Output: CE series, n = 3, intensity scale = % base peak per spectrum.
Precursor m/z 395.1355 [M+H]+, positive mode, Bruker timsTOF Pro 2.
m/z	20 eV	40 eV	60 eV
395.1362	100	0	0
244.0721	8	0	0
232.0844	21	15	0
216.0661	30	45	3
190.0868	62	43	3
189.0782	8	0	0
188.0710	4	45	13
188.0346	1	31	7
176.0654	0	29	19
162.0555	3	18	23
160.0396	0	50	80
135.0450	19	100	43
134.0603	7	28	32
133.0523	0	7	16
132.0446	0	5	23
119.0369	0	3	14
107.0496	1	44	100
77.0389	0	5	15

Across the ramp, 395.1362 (C20H19N4O5+) is the base peak at the low end and 107.0496 (C7H7O+) at the high end.
fragments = 162.0555 C9H8NO2+; 160.0396 C9H6NO2+; 135.0450 C8H7O2+; 134.0603 C8H8NO+; 132.0446 C8H6NO+; 119.0369 C5H3N4+; 107.0496 C7H7O+; 77.0389 C6H5+
formula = C20H18N4O5
smiles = Cc1c(C(=O)NCc2ccc(C(=O)O)cc2)nnn1-c1ccc2c(c1)OCCO2
